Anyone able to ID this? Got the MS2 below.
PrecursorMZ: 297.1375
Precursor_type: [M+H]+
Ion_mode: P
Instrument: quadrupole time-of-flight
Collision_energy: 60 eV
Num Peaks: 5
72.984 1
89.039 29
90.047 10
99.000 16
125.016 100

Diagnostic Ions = 125.016 = chlorobenzyl
Formula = C15H21ClN2O2
Groups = amide; secondary amine; benzene ring; piperazine; aryl chloride
Smiles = C1(C)CN(C(=O)COCc2ccccc2Cl)CC(C)N1
